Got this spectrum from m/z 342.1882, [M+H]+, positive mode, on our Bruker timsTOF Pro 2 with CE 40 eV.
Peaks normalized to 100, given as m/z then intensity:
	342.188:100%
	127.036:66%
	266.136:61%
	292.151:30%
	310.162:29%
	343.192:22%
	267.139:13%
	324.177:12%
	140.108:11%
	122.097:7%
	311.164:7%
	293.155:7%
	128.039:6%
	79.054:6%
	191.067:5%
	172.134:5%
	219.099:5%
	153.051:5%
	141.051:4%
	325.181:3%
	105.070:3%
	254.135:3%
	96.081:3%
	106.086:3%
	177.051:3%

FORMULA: C18H25F2NO3
SMILES: COCC(O)CN1C2CCC1CC(O)(Cc1ccc(F)cc1F)C2
NAME: 3-[(2,4-difluorophenyl)methyl]-8-(2-hydroxy-3-methoxypropyl)-8-azabicyclo[3.2.1]octan-3-ol
